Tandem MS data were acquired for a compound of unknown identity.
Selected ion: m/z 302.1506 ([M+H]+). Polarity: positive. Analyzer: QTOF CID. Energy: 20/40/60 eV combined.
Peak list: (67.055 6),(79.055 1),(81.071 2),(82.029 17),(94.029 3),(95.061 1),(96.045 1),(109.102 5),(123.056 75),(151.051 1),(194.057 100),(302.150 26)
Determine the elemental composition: C16H19N3O3. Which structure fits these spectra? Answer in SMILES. O=C(Cn1c(=O)oc2cccnc21)NCCC1=CCCCC1.
